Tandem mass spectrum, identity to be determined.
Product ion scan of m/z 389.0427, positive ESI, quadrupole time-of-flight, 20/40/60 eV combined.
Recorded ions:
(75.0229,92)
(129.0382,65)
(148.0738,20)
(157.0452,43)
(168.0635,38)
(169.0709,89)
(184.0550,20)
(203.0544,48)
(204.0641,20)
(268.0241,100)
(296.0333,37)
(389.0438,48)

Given [M+H]+, one obtains M = 389.0427 - 1.0073 = 388.0354 Da.
Formula: C15H14F2N2O4S2, -2.3 ppm, RDBE 9 (one of 231 candidates at 10 ppm).
What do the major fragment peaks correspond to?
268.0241 C12H8F2NO2S+, loss of C3H7NO2S
75.0229 C6H3+, loss of C9H12F2N2O4S2
Possible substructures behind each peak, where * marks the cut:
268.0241 *c1ccc(S(=O)(=O)Nc2c(F)cccc2F)cc1
75.0229 *c1ccc(*)cc1
Annotation: O=S(=O)(Nc1c(F)cccc1F)c1ccc(S(=O)(=O)NC2CC2)cc1, C15H14F2N2O4S2
